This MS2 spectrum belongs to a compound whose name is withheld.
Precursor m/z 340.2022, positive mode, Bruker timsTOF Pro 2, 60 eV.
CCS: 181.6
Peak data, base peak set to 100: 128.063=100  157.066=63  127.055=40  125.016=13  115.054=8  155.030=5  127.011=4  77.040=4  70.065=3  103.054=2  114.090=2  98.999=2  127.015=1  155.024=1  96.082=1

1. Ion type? [M+H]+
2. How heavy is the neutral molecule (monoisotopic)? 339.1947
3. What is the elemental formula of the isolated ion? C20H26N3O2+
4. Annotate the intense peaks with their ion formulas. 157.066 C11H9O+; 128.063 C10H8+; 127.055 C10H7+; 77.040 C6H5+
5. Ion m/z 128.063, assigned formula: C10H8+
6. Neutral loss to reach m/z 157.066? C9H17N3O
7. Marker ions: 77.040 = phenyl, 70.065 = pyrrolinium (proline/pyrrolidine immonium)
8. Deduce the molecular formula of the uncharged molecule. C20H25N3O2
9. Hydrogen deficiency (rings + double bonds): 10
10. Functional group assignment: tertiary amine; urea; benzene ring; pyrrolidine; furan
11. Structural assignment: C1CN(C(=O)NC(c2ccccc2)c2ccco2)CC2CCC1N2C
12. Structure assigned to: N-[(furan-2-yl)(phenyl)methyl]-9-methyl-3,9-diazabicyclo[4.2.1]nonane-3-carboxamide
